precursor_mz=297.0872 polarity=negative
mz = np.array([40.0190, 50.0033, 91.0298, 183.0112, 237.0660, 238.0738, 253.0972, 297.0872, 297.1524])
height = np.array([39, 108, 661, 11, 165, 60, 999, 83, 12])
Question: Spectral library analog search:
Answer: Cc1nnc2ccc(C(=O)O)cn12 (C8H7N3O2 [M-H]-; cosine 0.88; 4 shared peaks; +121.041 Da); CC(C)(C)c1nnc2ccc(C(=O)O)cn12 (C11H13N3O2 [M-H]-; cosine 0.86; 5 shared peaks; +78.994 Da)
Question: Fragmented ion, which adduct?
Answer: [M-H]-
Question: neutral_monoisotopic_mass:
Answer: 298.0954
Question: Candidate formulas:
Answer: C9H16F6N2S (+2.1 ppm), C16H14N2O4 (-3.0 ppm), C8H16ClFN6O3 (-3.9 ppm), C9H19N2O7P (+5.0 ppm); 22 CHNOPSFCl formulas within 5 ppm
Question: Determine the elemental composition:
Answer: C16H14N2O4
Question: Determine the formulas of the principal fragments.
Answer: 253.0972 C15H13N2O2-, 238.0738 C14H10N2O2-, 237.0660 C14H9N2O2-
Question: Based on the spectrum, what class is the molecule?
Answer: Organoheterocyclic compounds > Benzopyrans > 1-benzopyrans
Question: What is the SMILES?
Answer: OC(=O)c1cc2c(=O)c3cc(C(C)C)ccc3oc2nc1N
Question: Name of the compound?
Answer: amlexanox
Question: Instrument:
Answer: Orbitrap ID-X, MSn scans merged into one pseudo-MS2
Question: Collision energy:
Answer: stepped or merged NCE 20/30/40/60
